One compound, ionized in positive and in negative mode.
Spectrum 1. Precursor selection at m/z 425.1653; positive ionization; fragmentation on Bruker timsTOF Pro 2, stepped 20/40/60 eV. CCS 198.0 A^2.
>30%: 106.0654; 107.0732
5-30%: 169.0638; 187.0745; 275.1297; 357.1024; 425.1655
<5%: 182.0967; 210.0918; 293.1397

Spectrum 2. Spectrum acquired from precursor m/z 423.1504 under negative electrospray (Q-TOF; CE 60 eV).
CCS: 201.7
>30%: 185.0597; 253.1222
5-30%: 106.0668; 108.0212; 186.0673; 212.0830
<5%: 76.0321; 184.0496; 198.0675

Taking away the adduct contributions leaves 424.1580 from 425.1653 as [M+H]+, 424.1577 from 423.1504 as [M-H]-.
Formula: C22H24N4O3S
Fragments: from the [M-H]- precursor, 212.0830 C12H10N3O-; 186.0673 C10H8N3O-; 108.0212 C4H2N3O-; 106.0668 C7H8N-; 76.0321 C6H4-
Smiles: CN(c1ccccc1)S(=O)(=O)c1cccc(C(=O)Nc2ccnn2C2CCCC2)c1
Name: N-(1-cyclopentyl-1H-pyrazol-5-yl)-3-[methyl(phenyl)sulfamoyl]benzamide
